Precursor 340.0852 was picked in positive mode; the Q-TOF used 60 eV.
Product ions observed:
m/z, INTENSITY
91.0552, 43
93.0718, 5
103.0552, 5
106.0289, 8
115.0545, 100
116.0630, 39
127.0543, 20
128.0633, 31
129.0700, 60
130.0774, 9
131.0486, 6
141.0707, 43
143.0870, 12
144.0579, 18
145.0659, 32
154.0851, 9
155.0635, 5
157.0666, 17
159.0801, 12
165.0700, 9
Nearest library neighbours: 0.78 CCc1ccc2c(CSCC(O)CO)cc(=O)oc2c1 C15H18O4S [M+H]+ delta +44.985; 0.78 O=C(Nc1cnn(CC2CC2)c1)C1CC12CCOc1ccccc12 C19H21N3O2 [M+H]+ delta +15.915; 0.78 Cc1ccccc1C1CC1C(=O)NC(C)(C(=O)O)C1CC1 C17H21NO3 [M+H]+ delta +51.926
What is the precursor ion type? [M+H]+
Possible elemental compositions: C15H17NO6S (+0.8 ppm), C8H20ClFN3O6P (+5.0 ppm), C10H19Cl2N7S (-6.0 ppm), C12H19Cl2N3O4 (+7.9 ppm), C11H18F5NOS2 (+8.6 ppm); 88 CHNOPSFCl formulas within 10 ppm
Which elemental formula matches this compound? C15H17NO6S
Is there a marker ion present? 91.0552 = benzyl/tropylium
Functional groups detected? carboxylic acid; sulfonamide; benzene ring; furan
SMILES: Cc1cc(S(=O)(=O)NCc2cccc(OCC(=O)O)c2)c(C)o1
